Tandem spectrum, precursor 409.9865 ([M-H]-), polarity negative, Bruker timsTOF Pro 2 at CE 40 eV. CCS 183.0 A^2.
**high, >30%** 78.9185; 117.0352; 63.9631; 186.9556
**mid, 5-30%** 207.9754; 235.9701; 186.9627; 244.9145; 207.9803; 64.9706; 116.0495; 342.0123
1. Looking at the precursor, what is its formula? C17H14BrFNO3S-
2. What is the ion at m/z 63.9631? O2S-
3. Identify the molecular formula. C17H15BrFNO3S
4. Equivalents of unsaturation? 10
5. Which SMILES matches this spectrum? CC(NS(=O)(=O)Cc1ccc(Br)cc1F)c1cc2ccccc2o1
